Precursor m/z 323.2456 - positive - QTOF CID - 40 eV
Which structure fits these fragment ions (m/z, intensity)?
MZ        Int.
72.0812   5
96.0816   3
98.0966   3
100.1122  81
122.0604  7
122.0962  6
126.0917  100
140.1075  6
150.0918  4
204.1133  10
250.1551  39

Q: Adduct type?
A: [M+H]+
Q: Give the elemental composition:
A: C17H30N4O2
Q: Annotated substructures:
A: alcohol; tertiary amine; piperidine
Q: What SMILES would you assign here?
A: CCN(CC)CCN1CCCC(O)(Cc2nc(C3CC3)no2)C1
Q: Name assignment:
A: 3-[(3-cyclopropyl-1,2,4-oxadiazol-5-yl)methyl]-1-[2-(diethylamino)ethyl]piperidin-3-ol
